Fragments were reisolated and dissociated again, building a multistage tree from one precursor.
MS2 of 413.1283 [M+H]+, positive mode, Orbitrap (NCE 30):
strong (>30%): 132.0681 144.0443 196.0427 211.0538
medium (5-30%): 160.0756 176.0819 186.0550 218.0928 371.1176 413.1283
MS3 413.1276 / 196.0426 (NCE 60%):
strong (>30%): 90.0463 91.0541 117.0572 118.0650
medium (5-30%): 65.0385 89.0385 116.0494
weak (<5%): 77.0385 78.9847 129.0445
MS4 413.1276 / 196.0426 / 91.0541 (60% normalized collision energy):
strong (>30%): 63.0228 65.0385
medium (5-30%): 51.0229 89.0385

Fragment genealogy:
C20H21N4O4S+, minus C11H11N3O2 gives C9H10NO2S+
{"formula": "C20H20N4O4S", "smiles": "CC(=NNC(=O)c1c(-c2ccccc2)noc1C)c1ccc(NS(C)(=O)=O)cc1"}
